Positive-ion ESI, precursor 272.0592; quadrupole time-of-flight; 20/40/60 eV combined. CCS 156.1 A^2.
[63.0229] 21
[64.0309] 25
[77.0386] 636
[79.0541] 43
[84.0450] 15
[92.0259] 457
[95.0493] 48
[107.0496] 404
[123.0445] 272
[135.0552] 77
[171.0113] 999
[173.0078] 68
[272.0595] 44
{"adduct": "[M+H]+", "candidate_formulas": "C11H11ClFN3O2 (-1.7 ppm), C11H13NO5S (+1.8 ppm), C8H14FNO6S (-2.4 ppm), C12H6FN5O2 (+5.1 ppm), C17H6FN3 (-9.8 ppm); 33 CHNOPSFCl formulas within 10 ppm", "formula": "C11H13NO5S", "diagnostic_ions": "77.0386 = phenyl", "smiles": "COc1ccc(S(=O)(=O)N2CC(C(=O)O)C2)cc1"}
